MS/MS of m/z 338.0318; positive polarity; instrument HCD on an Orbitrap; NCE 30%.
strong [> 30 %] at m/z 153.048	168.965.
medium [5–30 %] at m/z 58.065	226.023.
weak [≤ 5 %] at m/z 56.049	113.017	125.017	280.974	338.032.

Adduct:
[M+H]+
Write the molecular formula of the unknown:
C14H16BrN3S
SMILES:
Brc1ccc(CNCCCSc2ncccn2)cc1
Identified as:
N-(4-bromobenzyl)-3-(pyrimidin-2-ylsulfanyl)propan-1-amine
